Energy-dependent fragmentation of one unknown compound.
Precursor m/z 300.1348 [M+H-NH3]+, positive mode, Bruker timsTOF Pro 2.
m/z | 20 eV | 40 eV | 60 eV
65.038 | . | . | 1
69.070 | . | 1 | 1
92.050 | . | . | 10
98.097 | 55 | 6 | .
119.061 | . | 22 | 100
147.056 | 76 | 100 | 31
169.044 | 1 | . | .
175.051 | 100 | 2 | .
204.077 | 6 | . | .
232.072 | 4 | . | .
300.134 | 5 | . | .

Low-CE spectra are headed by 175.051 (C9H7N2O2+); high-CE spectra are headed by 119.061 (C7H7N2+).
Q: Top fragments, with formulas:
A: 175.051 C9H7N2O2+, 147.056 C8H7N2O+, 119.061 C7H7N2+, 98.097 C6H12N+, 92.050 C6H6N+
Q: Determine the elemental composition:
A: C16H20N4O3
Q: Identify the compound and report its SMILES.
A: c1cccc2c1[nH]c(=O)n2CC(=O)N(CC(N)=O)C1CCCC1
Q: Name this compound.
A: N-(carbamoylmethyl)-N-cyclopentyl-2-(2-oxo-2,3-dihydro-1H-1,3-benzodiazol-1-yl)acetamide
